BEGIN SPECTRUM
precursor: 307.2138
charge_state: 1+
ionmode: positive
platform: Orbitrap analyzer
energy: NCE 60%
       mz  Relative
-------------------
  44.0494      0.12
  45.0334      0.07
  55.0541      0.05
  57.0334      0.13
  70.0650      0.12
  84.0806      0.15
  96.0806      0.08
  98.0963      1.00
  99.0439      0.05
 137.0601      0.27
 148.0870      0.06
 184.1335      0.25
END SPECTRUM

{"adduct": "[M+H]+", "neutral_mass": "306.2056", "precursor_ion": "C16H27N4O2+", "fragments": "184.1335 C10H18NO2+, 137.0601 C8H9O2+, 98.0963 C6H12N+, 96.0806 C6H10N+, 84.0806 C5H10N+, 70.0650 C4H8N+, 57.0334 C3H5O+, 44.0494 C2H6N+", "formula": "C16H26N4O2", "smiles": "Cc1cnc(N(C)C2CCCN(CC3COCCO3)C2)nc1"}
